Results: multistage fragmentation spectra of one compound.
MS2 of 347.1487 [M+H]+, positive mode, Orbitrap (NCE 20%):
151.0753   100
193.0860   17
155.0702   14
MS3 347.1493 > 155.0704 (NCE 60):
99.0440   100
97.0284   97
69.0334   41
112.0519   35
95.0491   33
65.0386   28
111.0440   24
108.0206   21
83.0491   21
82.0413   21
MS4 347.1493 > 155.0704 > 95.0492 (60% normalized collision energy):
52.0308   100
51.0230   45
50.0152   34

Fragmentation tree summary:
C19H23O6+ -(C11H12O3)-> C8H11O3+ -(C2H4O2)-> C6H7O+
formula	C19H22O6
class	Chalcones and dihydrochalcones
np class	Shikimates and Phenylpropanoids > Flavonoids > Chalcones
smiles	COc1cc(O)c(C(=O)CCc2ccc(OC)c(OC)c2)c(OC)c1
name	3-(3,4-dimethoxyphenyl)-1-(2-hydroxy-4,6-dimethoxyphenyl)propan-1-one
reported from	Garcinia nervosa
